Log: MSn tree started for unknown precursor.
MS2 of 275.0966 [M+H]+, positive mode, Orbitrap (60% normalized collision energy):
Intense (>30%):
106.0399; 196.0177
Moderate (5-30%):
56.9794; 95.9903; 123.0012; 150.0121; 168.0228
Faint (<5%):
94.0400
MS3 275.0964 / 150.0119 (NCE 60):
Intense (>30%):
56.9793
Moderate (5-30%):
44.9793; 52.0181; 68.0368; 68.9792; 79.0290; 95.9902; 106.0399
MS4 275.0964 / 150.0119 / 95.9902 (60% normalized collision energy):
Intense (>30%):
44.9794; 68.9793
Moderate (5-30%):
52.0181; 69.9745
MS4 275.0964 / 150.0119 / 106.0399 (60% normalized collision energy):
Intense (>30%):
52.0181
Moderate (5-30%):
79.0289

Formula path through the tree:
C13H15N4OS+, minus C7H11NO gives C6H4N3S+, minus C2H2N2 gives C4H2NS+
C13H15N4OS+, minus C7H11NO gives C6H4N3S+, minus CS gives C5H4N3+
{"formula": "C13H14N4OS", "smiles": "C=CCN(C(=O)c1csc(-c2cnc[nH]2)n1)C1CC1"}
